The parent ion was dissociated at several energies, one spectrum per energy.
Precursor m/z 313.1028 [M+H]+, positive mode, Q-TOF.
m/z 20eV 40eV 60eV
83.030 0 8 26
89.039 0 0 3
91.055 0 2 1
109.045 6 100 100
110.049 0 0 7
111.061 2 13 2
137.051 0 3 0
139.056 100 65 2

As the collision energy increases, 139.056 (C8H8FO+) gives way to 109.045 (C7H6F+) as the dominant ion.
1. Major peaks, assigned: 139.056 C8H8FO+, 111.061 C7H8F+, 109.045 C7H6F+, 83.030 C5H4F+
2. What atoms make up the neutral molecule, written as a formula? C14H17FN2O3S
3. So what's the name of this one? 1-(2-{[(5-fluoro-2-methoxyphenyl)methyl]sulfanyl}acetyl)-3-(prop-2-en-1-yl)urea
4. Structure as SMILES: c1(CSCC(=O)NC(=O)NCC=C)cc(F)ccc1OC
